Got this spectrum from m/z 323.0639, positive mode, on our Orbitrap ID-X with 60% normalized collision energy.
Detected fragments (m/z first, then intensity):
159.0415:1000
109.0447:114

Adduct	[M+H]+
Neutral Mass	322.0565
Formula	C15H9F3N2O3
Fragments	159.0415 C8H6F3+; 109.0447 C7H6F+
Smiles	O=c1oc2cccnc2c(=O)n1Cc1cccc(C(F)(F)F)c1
